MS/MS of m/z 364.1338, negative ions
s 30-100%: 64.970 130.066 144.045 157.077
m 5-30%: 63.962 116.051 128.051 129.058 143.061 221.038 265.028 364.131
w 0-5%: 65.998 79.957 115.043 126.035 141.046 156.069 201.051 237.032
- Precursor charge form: [M-H]-
- Neutral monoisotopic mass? 365.1409
- Suggest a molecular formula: C17H23N3O4S
- Precursor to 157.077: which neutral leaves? C7H13NO4S
- Compute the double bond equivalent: 8
- What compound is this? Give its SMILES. CC1CCN(S(=O)(=O)NC(Cc2c[nH]c3ccccc23)C(=O)O)CC1
- Identify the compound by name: (2R)-3-(1H-indol-3-yl)-2-{[(4-methylpiperidin-1-yl)sulfonyl]amino}propanoic acid
- Which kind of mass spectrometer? Orbitrap ID-X, MSn scans merged into one pseudo-MS2
- CE: NCE 20/30/40/60 merged
